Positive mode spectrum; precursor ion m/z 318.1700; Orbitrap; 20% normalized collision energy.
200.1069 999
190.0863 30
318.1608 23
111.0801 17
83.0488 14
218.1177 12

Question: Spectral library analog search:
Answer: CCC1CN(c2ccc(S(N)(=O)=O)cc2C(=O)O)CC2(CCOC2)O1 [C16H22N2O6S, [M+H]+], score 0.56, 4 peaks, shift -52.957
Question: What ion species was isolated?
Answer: [M+H]+
Question: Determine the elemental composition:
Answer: C18H23NO4
Question: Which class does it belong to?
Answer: Organoheterocyclic compounds > Indoles and derivatives
Question: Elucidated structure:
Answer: CCCN1C(=O)C(O)(C2COC(C)(C)CC2=O)c2ccccc21
